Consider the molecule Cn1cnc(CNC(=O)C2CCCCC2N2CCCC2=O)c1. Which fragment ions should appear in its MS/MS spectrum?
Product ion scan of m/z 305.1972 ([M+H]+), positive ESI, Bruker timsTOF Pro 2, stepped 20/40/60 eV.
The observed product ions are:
mz,intensity,formula
305.198,42,C16H25N4O2+
287.186,5,C16H23N4O+
220.144,3,C12H18N3O+
194.118,100,C11H16NO2+
109.065,77,C7H9O+
95.061,27,C5H7N2+
86.060,14,C4H8NO+
81.070,45,C6H9+
79.054,16,C6H7+
77.038,3,C6H5+
CCS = 170.0
